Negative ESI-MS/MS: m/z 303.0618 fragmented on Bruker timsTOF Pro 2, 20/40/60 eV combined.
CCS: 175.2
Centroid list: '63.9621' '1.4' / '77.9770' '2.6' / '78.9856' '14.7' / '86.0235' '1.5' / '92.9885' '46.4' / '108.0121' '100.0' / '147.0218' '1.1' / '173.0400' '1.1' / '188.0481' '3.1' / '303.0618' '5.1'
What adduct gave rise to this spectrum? [M-H]-. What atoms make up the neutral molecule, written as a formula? C12H14F2N2O3S. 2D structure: O=S(=O)(CC(=O)NC1CC1c1cccc(F)c1F)NC.
